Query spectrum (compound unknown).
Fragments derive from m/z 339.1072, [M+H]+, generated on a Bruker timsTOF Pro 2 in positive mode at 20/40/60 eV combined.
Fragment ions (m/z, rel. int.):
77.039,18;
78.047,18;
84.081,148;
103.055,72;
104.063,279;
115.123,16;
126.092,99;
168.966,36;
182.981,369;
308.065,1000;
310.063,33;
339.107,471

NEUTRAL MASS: 338.0994
PRECURSOR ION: C16H24BrN2O+
FRAGMENTS: 308.065 C15H19BrNO+; 182.981 C8H8Br+; 126.092 C7H12NO+; 104.063 C8H8+; 84.081 C5H10N+
NEUTRAL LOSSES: CH5N (methylamine) to 308.065
FORMULA: C16H23BrN2O
RDBE: 6
GROUPS: amide; secondary amine; benzene ring; pyrrolidine; aryl bromide
SMILES: CNCC1CCCN1C(=O)CC(C)c1ccccc1Br
